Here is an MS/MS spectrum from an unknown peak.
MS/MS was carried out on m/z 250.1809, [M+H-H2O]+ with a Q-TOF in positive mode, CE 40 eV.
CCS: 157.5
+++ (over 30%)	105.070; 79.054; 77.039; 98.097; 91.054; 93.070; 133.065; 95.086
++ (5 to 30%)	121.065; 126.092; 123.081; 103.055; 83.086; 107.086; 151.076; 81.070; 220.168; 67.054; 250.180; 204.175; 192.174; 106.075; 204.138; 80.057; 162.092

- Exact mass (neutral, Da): 267.1834
- From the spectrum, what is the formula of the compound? C15H25NO3
- Which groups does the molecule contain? amide, alcohol
- What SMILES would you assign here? O=C(N1CCCCCC1)C1(C2(O)CCOCC2)CC1
